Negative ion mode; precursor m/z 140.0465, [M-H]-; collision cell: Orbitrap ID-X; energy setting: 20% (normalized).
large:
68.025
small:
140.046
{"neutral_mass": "141.0538", "precursor_ion": "C5H6N3O2-", "fragments": "68.025 C2H2N3-", "formula": "C5H7N3O2", "rdbe": "4", "groups": "carboxylic acid", "smiles": "O=C(O)CCn1cncn1", "name": "3-(1H-1,2,4-Triazol-1-yl)propanoic acid"}
